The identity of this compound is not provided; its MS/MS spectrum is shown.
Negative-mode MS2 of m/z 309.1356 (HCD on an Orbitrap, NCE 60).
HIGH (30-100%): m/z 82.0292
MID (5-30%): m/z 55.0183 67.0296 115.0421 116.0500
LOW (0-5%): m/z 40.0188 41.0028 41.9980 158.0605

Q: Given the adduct [M-H]-, what is the neutral mass? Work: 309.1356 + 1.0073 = 310.1429 Da.
Formula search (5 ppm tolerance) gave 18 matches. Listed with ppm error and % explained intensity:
C17H18N4O2 -0.3 ppm, 100%
C14H19FN4O3 -4.0 ppm, 100%
C10H15FN10O +4.7 ppm, 100%
Tie-break: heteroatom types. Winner C17H18N4O2 (-0.3 ppm, RDBE 11); runner-up C14H19FN4O3 needs more element kinds.
The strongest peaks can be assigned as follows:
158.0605 C10H8NO-, loss of C7H9N3O
116.0500 C8H6N-, loss of C9H11N3O2
115.0421 C8H5N-, loss of C9H12N3O2
82.0292 C4H4NO-, loss of C13H13N3O
67.0296 C3H3N2-, loss of C14H14N2O2
55.0183 C3H3O-, loss of C14H14N4O
Identified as n1(CCCNC(=O)c2c(-c3ccccc3)noc2C)ccnc1 (molecular formula C17H18N4O2).
